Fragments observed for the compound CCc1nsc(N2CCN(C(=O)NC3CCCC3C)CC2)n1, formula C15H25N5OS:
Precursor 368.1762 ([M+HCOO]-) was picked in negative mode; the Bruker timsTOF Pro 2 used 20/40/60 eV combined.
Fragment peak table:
86.0067:22 110.0730:313[C5H8N3-] 142.0423:31 197.0870:999[C8H13N4S-] 322.1700:571[C15H24N5OS-]
